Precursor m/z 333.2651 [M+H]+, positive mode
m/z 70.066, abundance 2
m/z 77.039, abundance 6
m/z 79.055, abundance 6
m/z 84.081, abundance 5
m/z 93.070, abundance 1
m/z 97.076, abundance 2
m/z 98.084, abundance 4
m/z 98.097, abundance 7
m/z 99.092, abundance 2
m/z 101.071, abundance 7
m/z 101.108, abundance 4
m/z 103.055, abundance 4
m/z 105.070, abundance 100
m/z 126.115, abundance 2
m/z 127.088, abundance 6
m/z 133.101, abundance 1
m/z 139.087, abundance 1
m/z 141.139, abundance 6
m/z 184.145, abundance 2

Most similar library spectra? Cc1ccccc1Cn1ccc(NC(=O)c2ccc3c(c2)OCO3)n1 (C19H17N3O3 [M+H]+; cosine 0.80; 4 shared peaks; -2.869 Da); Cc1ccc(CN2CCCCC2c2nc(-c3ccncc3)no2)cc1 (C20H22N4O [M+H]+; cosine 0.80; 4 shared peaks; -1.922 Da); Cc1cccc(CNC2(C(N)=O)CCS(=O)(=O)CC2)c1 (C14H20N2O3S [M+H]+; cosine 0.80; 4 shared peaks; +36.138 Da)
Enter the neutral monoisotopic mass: 332.2576
Molecular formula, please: C19H32N4O
Calculated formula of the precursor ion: C19H33N4O+
Main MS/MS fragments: 141.139 C8H17N2+; 105.070 C8H9+; 101.071 C4H9N2O+; 98.097 C6H12N+; 77.039 C6H5+
Can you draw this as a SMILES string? Cc1cccc(C(C)CNC(=O)NC(C)CN2CCN(C)CC2)c1
MS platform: Bruker timsTOF Pro 2
Which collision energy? 60 eV
Collision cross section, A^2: 182.2
